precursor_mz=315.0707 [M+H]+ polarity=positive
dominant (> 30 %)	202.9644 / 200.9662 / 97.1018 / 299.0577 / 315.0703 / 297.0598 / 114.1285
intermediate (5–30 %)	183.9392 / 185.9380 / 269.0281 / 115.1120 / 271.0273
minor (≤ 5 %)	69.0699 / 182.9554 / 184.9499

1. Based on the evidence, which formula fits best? C13H19BrN2O2
2. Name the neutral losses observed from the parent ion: H2O (water) to 297.0598
3. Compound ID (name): 5-bromo-N-(1-hydroxy-4,4-dimethylpentan-3-yl)pyridine-2-carboxamide
4. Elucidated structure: CC(C)(C)C(CCO)NC(=O)c1ccc(Br)cn1
5. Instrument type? Bruker timsTOF Pro 2
6. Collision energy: 20 eV
7. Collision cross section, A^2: 164.2
